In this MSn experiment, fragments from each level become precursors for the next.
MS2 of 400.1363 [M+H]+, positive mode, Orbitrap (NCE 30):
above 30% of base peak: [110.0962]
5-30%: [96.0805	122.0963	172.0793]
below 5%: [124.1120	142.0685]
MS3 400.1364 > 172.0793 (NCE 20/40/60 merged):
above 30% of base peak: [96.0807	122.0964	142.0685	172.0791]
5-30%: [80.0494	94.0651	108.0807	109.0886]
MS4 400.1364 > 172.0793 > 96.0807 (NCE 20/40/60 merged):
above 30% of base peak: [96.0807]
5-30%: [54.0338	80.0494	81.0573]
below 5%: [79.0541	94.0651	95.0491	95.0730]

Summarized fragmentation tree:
C17H26N3O4S2+ -(C9H12N2O3S)-> C8H14NOS+ -(C2H4OS)-> C6H10N+
FORMULA: C17H25N3O4S2
SMILES: CCNS(=O)(=O)c1ccc(C(=O)N=S2(=O)CCCC3(CCCN3)C2)cc1
